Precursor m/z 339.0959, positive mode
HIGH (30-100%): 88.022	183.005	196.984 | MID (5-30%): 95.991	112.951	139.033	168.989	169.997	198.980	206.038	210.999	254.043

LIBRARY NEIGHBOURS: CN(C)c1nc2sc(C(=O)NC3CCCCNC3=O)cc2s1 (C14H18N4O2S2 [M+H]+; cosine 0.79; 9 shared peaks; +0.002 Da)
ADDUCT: [M+H]+
CANDIDATE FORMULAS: C13H23ClN2O2S2 (-1.0 ppm), C14H18N4O2S2 (+4.5 ppm), C11H20ClN4O4P (-7.2 ppm), C12H20Cl2N4O3 (-7.8 ppm), C14H13ClF2N6 (+8.3 ppm); 99 CHNOPSFCl formulas within 10 ppm
FORMULA: C14H18N4O2S2
PRECURSOR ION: C14H19N4O2S2+
SMILES: CCN1CCC(NC(=O)c2cc3sc(N(C)C)nc3s2)C1=O
INSTRUMENT: Bruker timsTOF Pro 2
COLLISION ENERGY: 60 eV
CCS: 187.8
